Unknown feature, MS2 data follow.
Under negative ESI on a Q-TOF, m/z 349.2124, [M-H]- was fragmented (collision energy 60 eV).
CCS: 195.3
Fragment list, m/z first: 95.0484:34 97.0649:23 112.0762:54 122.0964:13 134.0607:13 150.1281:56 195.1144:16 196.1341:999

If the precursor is [M-H]-, then M = 349.2124 + 1.0073 = 350.2197 Da.
25 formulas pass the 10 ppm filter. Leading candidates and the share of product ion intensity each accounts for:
C14H31ClN6O2 -0.1 ppm, 99%
C19H30N2O4 -2.5 ppm, 100%
C15H26N8O2 +5.2 ppm, 100%
C19H30N2O4 and C15H26N8O2 explain the fragments about equally well. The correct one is C19H30N2O4 (-2.5 ppm, RDBE 6).
Assigned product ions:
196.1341 C11H18NO2-, loss of C8H11NO2
150.1281 C10H16N-, loss of C9H13NO4
112.0762 C6H10NO-, loss of C13H19NO3
95.0484 C6H7O-, loss of C13H22N2O3
Pretty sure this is O=C(O)C1CC(C2CCCCC2)CN1C(=O)CN1CCCCCC1=O - formula checks out as C19H30N2O4.
